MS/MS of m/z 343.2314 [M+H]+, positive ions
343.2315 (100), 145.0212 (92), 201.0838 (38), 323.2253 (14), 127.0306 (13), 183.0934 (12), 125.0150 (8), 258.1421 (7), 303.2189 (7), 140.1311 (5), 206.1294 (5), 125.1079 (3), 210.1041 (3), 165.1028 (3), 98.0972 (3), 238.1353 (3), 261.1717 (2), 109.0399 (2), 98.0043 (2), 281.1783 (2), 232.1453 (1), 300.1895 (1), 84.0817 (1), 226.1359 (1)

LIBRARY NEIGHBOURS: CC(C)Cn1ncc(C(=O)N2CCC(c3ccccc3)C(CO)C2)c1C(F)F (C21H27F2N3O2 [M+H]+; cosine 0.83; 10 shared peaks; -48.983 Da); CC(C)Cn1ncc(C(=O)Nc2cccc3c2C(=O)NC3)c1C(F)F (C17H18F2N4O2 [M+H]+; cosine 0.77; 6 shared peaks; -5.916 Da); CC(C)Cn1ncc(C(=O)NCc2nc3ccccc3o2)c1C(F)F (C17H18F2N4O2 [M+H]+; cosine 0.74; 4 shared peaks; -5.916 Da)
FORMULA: C17H28F2N4O
FRAGMENTS: 323.2253 C17H28FN4O+, 303.2189 C17H27N4O+, 258.1421 C12H18F2N3O+, 201.0838 C9H11F2N2O+, 183.0934 C9H12FN2O+, 145.0212 C5H3F2N2O+, 127.0306 C5H4FN2O+, 125.0150 C5H2FN2O+
SMILES: CC(C)Cn1cc(C(F)F)c(C(=O)N2CCCN(C(C)C)CC2)n1
INSTRUMENT: Bruker timsTOF Pro 2
COLLISION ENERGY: 20/40/60 eV combined
CCS: 180.3
